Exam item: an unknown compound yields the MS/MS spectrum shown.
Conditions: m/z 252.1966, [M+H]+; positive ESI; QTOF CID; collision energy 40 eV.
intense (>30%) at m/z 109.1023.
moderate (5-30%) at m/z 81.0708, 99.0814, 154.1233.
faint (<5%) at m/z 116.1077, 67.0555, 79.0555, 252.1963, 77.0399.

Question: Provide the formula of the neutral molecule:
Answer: C15H25NO2
Question: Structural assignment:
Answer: O=C(NC1CCCOCC1)C1CC2CCC1CC2
Question: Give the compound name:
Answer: N-(oxepan-4-yl)bicyclo[2.2.2]octane-2-carboxamide
